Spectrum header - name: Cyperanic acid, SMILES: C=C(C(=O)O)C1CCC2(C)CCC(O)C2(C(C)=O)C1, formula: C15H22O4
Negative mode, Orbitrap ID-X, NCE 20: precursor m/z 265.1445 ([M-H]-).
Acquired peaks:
Large [above 30% of base peak]: [265.143 [C15H21O4-]]
Medium [5-30%]: [203.143 [C14H19O-], 247.133 [C15H19O3-]]
Small [below 5%]: [59.013 [C2H3O2-], 221.154 [C14H21O2-]]
